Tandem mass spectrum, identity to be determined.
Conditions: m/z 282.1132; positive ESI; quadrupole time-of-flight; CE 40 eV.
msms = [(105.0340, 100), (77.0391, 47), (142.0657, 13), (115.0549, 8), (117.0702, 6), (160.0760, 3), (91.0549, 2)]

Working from [M+H]+: M = 282.1132 - 1.0073 = 281.1059 Da.
Entry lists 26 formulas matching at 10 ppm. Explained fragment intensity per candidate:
C10H15N7OS +0.2 ppm, 100%
C14H16FNO4 -1.5 ppm, 100%
C17H15NO3 +2.6 ppm, 100%
Candidate C17H15NO3 preferred (+2.6 ppm, RDBE 11); candidates such as C10H15N7OS achieve the same coverage only with more heteroatom kinds.
Product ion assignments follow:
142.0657 C10H8N+, loss of C7H8O3
117.0702 C9H9+, loss of C8H7NO3
115.0549 C9H7+, loss of C8H9NO3
105.0340 C7H5O+, loss of C10H11NO2; benzoyl
77.0391 C6H5+, loss of C11H11NO3; phenyl
Verdict: 2-benzoyl-1,2,3,4-tetrahydroisoquinoline-7-carboxylic acid, formula C17H15NO3, SMILES O=C(O)c1ccc2c(c1)CN(C(=O)c1ccccc1)CC2.
